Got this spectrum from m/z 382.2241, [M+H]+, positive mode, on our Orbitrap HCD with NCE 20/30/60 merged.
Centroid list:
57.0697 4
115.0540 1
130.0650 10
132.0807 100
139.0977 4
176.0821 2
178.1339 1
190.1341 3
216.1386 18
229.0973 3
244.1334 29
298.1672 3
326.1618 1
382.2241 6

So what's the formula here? C21H27N5O2. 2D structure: Cc1nnc2n1CCN(C(=O)C1Cc3ccccc3CN1C(=O)CC(C)C)C2.
